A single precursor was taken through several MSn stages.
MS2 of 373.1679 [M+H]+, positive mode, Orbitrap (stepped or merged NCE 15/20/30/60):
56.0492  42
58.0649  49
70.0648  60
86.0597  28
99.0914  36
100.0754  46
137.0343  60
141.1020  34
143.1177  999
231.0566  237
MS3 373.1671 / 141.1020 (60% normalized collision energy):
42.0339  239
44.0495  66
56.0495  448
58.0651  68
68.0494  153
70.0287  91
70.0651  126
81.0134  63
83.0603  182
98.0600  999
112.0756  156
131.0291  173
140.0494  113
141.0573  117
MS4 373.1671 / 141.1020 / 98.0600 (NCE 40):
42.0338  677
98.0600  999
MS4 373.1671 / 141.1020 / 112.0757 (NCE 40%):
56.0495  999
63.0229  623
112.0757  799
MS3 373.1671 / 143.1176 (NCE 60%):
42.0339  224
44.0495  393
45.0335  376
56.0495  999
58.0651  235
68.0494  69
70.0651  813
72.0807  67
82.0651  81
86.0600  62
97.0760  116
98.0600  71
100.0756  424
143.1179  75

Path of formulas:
C19H22FN4O3+, minus C12H9FN2O2 gives C7H13N2O+, minus C2H5N gives C5H8NO+
C19H22FN4O3+, minus C12H9FN2O2 gives C7H13N2O+, minus CH3N gives C6H10NO+
C19H22FN4O3+, minus C12H7FN2O2 gives C7H15N2O+
formula	C19H21FN4O3
smiles	c1(Oc2ccc(NC(=O)N3CCN4CCOCC4C3)cn2)ccc(F)cc1
